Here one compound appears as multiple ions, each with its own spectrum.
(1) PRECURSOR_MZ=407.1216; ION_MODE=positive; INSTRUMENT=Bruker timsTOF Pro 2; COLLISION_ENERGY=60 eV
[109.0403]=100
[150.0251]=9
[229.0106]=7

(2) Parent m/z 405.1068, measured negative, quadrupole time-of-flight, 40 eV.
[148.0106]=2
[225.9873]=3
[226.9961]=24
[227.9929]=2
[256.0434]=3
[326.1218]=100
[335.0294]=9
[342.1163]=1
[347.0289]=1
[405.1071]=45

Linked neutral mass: 406.1143 from 407.1216 as [M+H]+; 406.1141 from 405.1068 as [M-H]-
formula: C18H22N4O3S2
fragments: from the [M-H]- precursor, 335.0294 C13H11N4O3S2-; 326.1218 C17H18N4OS-
smiles: CCC(CC)n1nc(C)cc1C(=O)Nc1nc2ccc(S(C)(=O)=O)cc2s1
name: N-(6-methanesulfonyl-1,3-benzothiazol-2-yl)-3-methyl-1-(pentan-3-yl)-1H-pyrazole-5-carboxamide
